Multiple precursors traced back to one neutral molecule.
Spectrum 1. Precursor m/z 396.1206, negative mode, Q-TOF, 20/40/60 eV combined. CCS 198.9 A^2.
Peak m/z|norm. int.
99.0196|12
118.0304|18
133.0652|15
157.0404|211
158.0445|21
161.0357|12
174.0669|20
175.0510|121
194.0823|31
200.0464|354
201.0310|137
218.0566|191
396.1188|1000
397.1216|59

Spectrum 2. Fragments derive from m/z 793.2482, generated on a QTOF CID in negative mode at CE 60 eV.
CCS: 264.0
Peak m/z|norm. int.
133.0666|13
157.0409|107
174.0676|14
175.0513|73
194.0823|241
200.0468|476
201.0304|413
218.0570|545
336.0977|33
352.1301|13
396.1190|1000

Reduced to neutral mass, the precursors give 397.1279 from 396.1206 as [M-H]-, 397.1277 from 793.2482 as [2M-H]-.
Which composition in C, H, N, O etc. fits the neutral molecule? C20H19N3O6. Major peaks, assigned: from the [M-H]- precursor, 218.0566 C10H8N3O3-; 201.0310 C10H5N2O3-; 200.0464 C10H6N3O2-; 175.0510 C9H7N2O2-; 157.0404 C9H5N2O-. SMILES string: C(C(=O)O)C(NC(=O)Cn1c(=O)[nH]c2ccccc2c1=O)c1ccc(OC)cc1.
